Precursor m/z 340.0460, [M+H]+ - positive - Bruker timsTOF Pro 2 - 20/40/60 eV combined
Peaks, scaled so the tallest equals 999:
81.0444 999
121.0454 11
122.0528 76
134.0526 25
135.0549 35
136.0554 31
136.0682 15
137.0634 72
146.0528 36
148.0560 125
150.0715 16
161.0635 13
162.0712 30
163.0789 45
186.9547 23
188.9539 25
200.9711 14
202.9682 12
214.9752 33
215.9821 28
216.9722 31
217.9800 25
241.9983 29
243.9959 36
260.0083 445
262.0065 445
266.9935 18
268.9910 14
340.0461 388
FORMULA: C14H15BrFN3O
SMILES: Fc1ccc(C2CN(Cc3c[nH]cn3)CCO2)cc1Br
